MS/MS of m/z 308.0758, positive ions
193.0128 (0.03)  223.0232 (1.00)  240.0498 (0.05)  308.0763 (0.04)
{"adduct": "[M+H]+", "neutral_mass": "307.0678", "formula": "C15H14FNO3S", "smiles": "C1(C(=O)NCc2c(C(=O)OC)sc3cccc(F)c23)CC1", "instrument": "Bruker timsTOF Pro 2", "collision_energy": "20 eV", "ccs": "163.7"}
